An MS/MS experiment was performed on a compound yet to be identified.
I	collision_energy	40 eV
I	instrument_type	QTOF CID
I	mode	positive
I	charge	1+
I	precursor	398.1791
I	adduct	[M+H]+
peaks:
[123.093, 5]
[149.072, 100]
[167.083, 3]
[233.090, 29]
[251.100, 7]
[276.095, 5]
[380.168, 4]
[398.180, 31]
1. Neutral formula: C21H21F2N5O
2. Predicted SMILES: O=C(NC1CCc2nc(-c3ccc(F)cc3F)cn2C1)c1cn2c(n1)CCCC2
